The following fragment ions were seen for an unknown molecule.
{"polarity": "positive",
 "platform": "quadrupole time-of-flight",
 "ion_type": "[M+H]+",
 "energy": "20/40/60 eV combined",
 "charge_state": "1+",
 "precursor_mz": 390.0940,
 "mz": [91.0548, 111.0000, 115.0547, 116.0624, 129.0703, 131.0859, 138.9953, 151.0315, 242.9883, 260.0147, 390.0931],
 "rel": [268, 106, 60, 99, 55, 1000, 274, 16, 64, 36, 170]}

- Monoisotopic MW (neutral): 389.0852
- Formula: C20H20ClNO3S
- Unsaturation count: 11
- Proposed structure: C1CC(CNC(=O)C2(S(=O)(=O)c3ccc(Cl)cc3)CC2)c2ccccc21
- Identity: 1-(4-chlorobenzenesulfonyl)-N-[(2,3-dihydro-1H-inden-1-yl)methyl]cyclopropane-1-carboxamide
